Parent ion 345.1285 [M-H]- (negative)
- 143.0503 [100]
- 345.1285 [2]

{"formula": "C18H22N2O3S", "fragments": "143.0503 C10H7O-", "smiles": "O=S(=O)(NCCOc1cccc2ccccc12)N1CC2CCC1C2", "instrument": "Bruker timsTOF Pro 2", "collision_energy": "20 eV", "ccs": "187.2"}
